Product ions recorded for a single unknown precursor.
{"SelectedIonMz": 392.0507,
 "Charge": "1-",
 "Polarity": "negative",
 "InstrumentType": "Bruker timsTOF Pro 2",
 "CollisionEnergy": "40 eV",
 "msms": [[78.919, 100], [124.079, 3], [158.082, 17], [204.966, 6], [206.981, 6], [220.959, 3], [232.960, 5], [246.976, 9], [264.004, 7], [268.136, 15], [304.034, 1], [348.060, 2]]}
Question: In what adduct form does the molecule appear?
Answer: [M-H]-
Question: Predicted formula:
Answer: C18H20BrNO4
Question: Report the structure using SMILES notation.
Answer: O=C(O)CN(C(=O)C1C2Cc3c(Br)cccc3C21)C1CCOCC1
